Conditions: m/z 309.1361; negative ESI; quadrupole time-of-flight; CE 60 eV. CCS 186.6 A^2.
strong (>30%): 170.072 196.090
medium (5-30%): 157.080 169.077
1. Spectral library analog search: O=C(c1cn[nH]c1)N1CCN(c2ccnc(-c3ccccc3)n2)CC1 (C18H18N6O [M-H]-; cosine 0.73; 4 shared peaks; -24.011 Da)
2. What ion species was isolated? [M-H]-
3. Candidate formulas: C17H18N4O2 (+1.3 ppm), C12H18F4N4O (+5.5 ppm), C15H17F3N4 (+9.2 ppm), C14H28ClO3P (-9.9 ppm); 33 CHNOPSFCl formulas within 10 ppm
4. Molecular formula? C17H18N4O2
5. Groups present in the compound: imide, benzene ring, pyrimidine
6. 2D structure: CC(C)N1C(=O)CC(Nc2ccnc(-c3ccccc3)n2)C1=O
